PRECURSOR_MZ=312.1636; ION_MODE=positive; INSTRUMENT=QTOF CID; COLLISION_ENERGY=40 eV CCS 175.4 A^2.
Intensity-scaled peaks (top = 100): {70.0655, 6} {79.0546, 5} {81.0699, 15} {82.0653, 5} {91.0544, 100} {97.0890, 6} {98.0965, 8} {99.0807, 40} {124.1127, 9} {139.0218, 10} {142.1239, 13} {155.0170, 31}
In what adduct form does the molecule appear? [M+H]+. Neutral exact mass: 311.1555. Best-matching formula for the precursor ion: C16H26NO3S+. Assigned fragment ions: 155.0170 C7H7O2S+; 99.0807 C6H11O+; 91.0544 C7H7+. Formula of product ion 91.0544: C7H7+. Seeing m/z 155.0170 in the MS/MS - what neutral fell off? C9H19NO. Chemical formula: C16H25NO3S. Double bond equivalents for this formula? 5. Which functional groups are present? secondary amine, benzene ring. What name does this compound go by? [1-(4-methylbenzenesulfonyl)propan-2-yl][(2-methyloxolan-2-yl)methyl]amine. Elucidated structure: Cc1ccc(S(=O)(=O)CC(C)NCC2(C)CCCO2)cc1.
